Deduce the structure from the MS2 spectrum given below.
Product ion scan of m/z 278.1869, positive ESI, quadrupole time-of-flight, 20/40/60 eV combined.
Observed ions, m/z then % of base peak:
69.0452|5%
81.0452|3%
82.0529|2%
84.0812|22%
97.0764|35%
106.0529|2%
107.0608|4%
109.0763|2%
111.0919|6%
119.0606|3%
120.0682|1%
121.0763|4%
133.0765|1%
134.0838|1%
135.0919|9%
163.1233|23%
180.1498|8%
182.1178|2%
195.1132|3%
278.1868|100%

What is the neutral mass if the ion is [M+H]+? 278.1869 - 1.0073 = 277.1796 Da.
Mass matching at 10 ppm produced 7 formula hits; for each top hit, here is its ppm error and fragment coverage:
C8H23N9S -0.3 ppm, 55%
C12H24FN3O3 -2.0 ppm, 52%
C15H23N3O2 +2.2 ppm, 100%
C10H24ClN7 +5.2 ppm, 52%
C8H20FN9O +7.7 ppm, 81%
With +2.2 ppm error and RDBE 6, C15H23N3O2 fits the fragments better than the alternatives.
What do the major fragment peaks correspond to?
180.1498 C10H18N3+, loss of C5H6O2
163.1233 C10H15N2+, loss of C5H9NO2
135.0919 C8H11N2+, loss of C7H13NO2
111.0919 C6H11N2+, loss of C9H13NO2
97.0764 C5H9N2+, loss of C10H15NO2
84.0812 C5H10N+, loss of C10H14N2O2; tetrahydropyridinium (piperidine type)
69.0452 C3H5N2+, loss of C12H19NO2
Cleaved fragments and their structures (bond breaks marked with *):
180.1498 *N1CCCCC1c1nccn1CC
163.1233 *CCCCC(*)c1nccn1CC
135.0919 *CCC(*)c1nccn1CC
111.0919 *C(*)c1nccn1CC
Solution: 2-(1-ethyl-1H-imidazol-2-yl)-1-(oxolane-3-carbonyl)piperidine (C15H23N3O2), SMILES CCn1ccnc1C1CCCCN1C(=O)C1CCOC1.
